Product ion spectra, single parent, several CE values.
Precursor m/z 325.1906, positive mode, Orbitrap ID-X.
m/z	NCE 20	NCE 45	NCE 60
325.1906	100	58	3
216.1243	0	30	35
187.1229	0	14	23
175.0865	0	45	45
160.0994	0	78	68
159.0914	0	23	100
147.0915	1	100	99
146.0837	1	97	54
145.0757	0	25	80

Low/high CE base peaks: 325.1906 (C20H25N2O2+) / 159.0914 (C10H11N2+).
Identify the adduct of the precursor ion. [M+H]+
Major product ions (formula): 187.1229 C12H15N2+; 175.0865 C10H11N2O+; 160.0994 C10H12N2+; 159.0914 C10H11N2+; 147.0915 C9H11N2+; 146.0837 C9H10N2+; 145.0757 C9H9N2+
Which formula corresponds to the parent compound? C20H24N2O2
Inferred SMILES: CCc1nc2ccccc2n1CC(O)COc1ccc(C)c(C)c1
